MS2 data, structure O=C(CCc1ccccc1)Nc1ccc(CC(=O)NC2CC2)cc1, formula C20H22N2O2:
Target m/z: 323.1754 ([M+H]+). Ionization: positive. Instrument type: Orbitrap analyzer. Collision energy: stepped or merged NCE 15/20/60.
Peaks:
S (over 30%) | 58.0649 [C3H8N+],106.0647 [C7H8N+],266.1175 [C17H16NO2+]
M (5 to 30%) | 91.0538 [C7H7+],105.0695 [C8H9+],238.1225 [C16H16NO+],323.1748 [C20H23N2O2+]
W (up to 5%) | 134.0596 [C8H8NO+]
